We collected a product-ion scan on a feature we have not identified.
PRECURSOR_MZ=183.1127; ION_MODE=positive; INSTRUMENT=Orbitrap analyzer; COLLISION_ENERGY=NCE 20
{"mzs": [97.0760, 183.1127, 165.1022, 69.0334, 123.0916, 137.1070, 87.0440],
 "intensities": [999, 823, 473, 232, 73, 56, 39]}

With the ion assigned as [M+H]+, the free molecule has mass 183.1127 - 1.0073 = 182.1054.
Mass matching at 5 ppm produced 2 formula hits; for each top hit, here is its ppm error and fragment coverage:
C9H14N2O2 -0.6 ppm, 100%
C4H15ClN6 +4.1 ppm, 0%
Unlike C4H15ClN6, C9H14N2O2 can explain m/z 97.0760, namely as C5H9N2+.
We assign C9H14N2O2, which fits the MS/MS peaks best (-0.6 ppm; RDBE = 4).
My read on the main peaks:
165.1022 C9H13N2O+, loss of water (H2O)
137.1070 C8H13N2+, loss of formic acid (or H2O + CO) (CH2O2)
123.0916 C7H11N2+, loss of acetic acid (C2H4O2)
97.0760 C5H9N2+, loss of C4H6O2
69.0334 C4H5O+, loss of C5H10N2O
The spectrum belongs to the C9H14N2O2 compound C(=O)(O)CC(C)n1nc(C)cc1C.
